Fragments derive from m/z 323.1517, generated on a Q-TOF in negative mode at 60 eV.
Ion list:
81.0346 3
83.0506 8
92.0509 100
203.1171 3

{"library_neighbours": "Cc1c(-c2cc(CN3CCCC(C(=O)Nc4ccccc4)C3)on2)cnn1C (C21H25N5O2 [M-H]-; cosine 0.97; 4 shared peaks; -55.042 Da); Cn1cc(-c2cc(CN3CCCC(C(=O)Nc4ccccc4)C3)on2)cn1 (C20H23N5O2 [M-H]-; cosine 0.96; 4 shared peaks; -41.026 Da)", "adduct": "[M-H]-", "neutral_mass": "324.1586", "formula": "C18H20N4O2", "smiles": "O=C(Nc1ccccc1)C1CCCN(C(=O)Nc2ccncc2)C1", "name": "N3-phenyl-N1-(pyridin-4-yl)piperidine-1,3-dicarboxamide"}
